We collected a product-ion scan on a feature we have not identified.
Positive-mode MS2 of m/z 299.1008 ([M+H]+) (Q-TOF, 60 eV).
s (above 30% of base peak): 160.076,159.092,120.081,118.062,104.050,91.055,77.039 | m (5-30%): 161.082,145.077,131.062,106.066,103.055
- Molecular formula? C14H13F3N2O2
- Predicted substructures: amide, benzene ring, trifluoromethyl
- Suggested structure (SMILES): Cc1coc(-c2cc(NC(=O)CC(F)(F)F)ccc2C)n1
- What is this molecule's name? 3,3,3-trifluoro-N-[4-methyl-3-(4-methyl-1,3-oxazol-2-yl)phenyl]propanamide
